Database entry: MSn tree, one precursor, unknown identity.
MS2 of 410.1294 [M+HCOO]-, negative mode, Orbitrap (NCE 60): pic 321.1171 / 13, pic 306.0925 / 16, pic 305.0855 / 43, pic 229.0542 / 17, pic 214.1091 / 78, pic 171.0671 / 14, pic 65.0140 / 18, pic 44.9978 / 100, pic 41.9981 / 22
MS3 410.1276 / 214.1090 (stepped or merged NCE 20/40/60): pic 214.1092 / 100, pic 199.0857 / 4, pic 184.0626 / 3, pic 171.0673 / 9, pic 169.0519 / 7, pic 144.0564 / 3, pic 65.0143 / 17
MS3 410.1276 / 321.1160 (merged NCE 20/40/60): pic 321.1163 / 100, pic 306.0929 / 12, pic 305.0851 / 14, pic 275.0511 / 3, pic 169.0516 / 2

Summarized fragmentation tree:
C20H20N5O3S-, minus C2H3NO3 gives C18H17N4S-
FORMULA: C19H19N5OS
SMILES: CCc1c(C#N)c(SC(C(N)=O)c2ccccc2)nc(N(C)C)c1C#N
